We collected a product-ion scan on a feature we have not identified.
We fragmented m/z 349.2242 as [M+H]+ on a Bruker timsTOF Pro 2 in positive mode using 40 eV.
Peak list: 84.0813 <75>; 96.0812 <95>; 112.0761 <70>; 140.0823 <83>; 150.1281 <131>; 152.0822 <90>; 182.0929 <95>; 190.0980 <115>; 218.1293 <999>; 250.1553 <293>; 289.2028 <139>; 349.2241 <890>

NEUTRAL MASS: 348.2161
PRECURSOR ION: C18H29N4O3+
FORMULA: C18H28N4O3
SMILES: COCc1nc(OC)cc(N2CCC(CN3CCCCC3=O)CC2)n1
NAME: 1-({1-[6-methoxy-2-(methoxymethyl)pyrimidin-4-yl]piperidin-4-yl}methyl)piperidin-2-one
